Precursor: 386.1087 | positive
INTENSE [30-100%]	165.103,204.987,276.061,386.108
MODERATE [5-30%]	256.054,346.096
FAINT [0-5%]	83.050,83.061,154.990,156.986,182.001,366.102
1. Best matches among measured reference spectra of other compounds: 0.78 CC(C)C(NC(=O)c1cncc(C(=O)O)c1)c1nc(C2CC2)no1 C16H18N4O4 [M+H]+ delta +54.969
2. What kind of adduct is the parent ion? [M+H]+
3. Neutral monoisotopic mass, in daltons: 385.1005
4. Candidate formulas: C17H18ClF2N3O3 (+2.5 ppm), C14H22ClF2N3O3S (-6.3 ppm), C11H21FN5O5PS (+7.6 ppm), C15H12FN9O3 (-8.5 ppm); 146 CHNOPSFCl formulas within 10 ppm
5. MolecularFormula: C17H18ClF2N3O3
6. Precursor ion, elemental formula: C17H19ClF2N3O3+
7. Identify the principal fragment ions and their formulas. 346.096 C17H17ClN3O3+; 276.061 C12H13ClF2NO2+; 204.987 C8H4ClF2O2+
8. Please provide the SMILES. CC(C)C(NC(=O)c1cc(Cl)ccc1OC(F)F)c1nc(C2CC2)no1
9. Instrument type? Bruker timsTOF Pro 2
10. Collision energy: 20 eV
11. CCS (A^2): 186.0
